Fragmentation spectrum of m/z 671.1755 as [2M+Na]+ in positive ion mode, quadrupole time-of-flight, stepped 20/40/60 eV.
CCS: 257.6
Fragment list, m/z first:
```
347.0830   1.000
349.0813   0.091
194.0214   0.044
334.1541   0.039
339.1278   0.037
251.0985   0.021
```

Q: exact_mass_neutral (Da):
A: 324.0932
Q: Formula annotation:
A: C18H16N2O2S
Q: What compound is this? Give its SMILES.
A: O=C(c1cc2ccccc2[nH]c1=O)N1CCCC1c1ccsc1
Q: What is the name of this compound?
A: 3-[2-(thiophen-3-yl)pyrrolidine-1-carbonyl]-1,2-dihydroquinolin-2-one
